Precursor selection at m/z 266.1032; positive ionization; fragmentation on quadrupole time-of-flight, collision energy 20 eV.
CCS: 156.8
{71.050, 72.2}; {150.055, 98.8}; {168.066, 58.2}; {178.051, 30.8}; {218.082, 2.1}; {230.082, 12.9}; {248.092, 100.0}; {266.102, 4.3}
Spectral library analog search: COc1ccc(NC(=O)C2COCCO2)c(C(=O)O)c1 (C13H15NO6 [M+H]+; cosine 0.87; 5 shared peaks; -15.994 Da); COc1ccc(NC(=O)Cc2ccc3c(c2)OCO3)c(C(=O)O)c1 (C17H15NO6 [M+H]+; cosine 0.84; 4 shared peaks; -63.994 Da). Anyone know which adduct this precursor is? [M+H]+. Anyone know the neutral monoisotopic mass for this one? 265.0950. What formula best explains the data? C13H15NO5. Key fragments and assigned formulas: 248.092 C13H14NO4+; 178.051 C9H8NO3+; 168.066 C8H10NO3+; 150.055 C8H8NO2+; 71.050 C4H7O+. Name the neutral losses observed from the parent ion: H2O (water) to 248.092. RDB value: 7. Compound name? 5-methoxy-2-[(2S)-oxolane-2-amido]benzoic acid. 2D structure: COc1ccc(NC(=O)C2CCCO2)c(C(=O)O)c1.
